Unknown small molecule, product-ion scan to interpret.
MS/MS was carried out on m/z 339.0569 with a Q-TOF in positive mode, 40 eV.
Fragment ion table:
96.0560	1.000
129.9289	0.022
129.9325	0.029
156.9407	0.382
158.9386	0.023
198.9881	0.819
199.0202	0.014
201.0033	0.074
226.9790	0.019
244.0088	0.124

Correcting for [M+H]+, the parent compound comes out at 339.0569 - 1.0073 = 338.0496 Da.
Elemental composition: C12H15BrN6O, +1.6 ppm, RDBE 8.
Subformula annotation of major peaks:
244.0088 C8H11BrN3O+, loss of C4H5N3
201.0033 C7H10BrN2+, loss of C5H6N4O
198.9881 C7H8BrN2+, loss of C5H8N4O
156.9407 C4H2BrN2+, loss of C8H14N4O
96.0560 C4H6N3+, loss of C8H10BrN3O
Proposed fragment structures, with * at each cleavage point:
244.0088 *NC(=O)c1nc(C(C)C)ncc1Br
201.0033 *c1nc(C(C)C)ncc1Br
198.9881 *c1nc(C(C)C)ncc1Br
156.9407 *c1ncc(Br)c(*)n1
Verdict: CC(C)c1ncc(Br)c(C(=O)NC(C)c2nc[nH]n2)n1 (formula C12H15BrN6O).
